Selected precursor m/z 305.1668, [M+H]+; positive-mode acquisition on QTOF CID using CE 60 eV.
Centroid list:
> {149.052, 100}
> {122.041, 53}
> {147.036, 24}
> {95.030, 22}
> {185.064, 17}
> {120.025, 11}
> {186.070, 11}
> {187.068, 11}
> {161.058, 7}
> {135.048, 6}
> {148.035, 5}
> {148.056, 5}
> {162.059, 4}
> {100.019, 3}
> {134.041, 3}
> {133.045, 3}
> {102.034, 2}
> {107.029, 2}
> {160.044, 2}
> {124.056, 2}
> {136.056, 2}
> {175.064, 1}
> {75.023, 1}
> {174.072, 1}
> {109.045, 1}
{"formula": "C17H21FN2O2", "smiles": "C1CC(OCC2CCOC2)CCN1c1ccc(F)cc1C#N", "name": "5-fluoro-2-{4-[(oxolan-3-yl)methoxy]piperidin-1-yl}benzonitrile"}
